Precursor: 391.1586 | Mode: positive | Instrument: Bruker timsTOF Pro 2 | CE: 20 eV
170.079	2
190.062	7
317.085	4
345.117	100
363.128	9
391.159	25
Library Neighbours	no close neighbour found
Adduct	[M+H]+
Candidate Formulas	C19H20F2N4O3 (+2.5 ppm), C14H20F6N4O2 (+5.8 ppm), C16H22ClF3N6 (-8.5 ppm), C18H25ClF6 (-9.2 ppm); 126 CHNOPSFCl formulas within 10 ppm
Formula	C19H20F2N4O3
Fragments	363.128 C17H17F2N4O3+; 345.117 C17H15F2N4O2+; 190.062 C9H8N3O2+
Rdbe	11
Smiles	CCOC(=O)c1c(C)nn2c(=O)cc(CN(CC)c3ccc(F)c(F)c3)[nH]c12
